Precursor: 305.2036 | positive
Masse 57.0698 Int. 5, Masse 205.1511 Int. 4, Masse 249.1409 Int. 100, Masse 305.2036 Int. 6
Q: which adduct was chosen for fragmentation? [M+H]+
Theoretical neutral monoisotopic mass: 304.1962
What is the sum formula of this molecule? C15H26F2N2O2
Do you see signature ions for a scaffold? 57.0698 = butyl cation
Report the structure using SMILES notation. CC(C)(C)OC(=O)N1CCC(N2CCCCC2)C(F)(F)C1
Which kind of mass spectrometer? Orbitrap ID-X
Which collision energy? NCE 20
